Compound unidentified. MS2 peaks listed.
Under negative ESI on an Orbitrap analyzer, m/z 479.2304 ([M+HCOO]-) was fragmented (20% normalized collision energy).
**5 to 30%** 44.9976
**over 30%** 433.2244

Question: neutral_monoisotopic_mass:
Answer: 434.2318
Question: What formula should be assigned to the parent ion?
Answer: C26H31N4O5-
Question: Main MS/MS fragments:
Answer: 433.2244 C25H29N4O3-
Question: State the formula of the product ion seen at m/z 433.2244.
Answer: C25H29N4O3-
Question: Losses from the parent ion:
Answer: CH2O2 (formic acid from the adduct) to 433.2244
Question: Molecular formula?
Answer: C25H30N4O3
Question: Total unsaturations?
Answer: 13
Question: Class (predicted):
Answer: Carboxylic acids and derivatives
Question: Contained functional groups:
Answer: amide, lactam, methoxy, tertiary amine, benzene ring, piperidine
Question: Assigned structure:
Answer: COc1cccc(CNC(=O)CN2CCC3(CC2)N=C(c2ccc(C)c(C)c2)C(=O)N3)c1
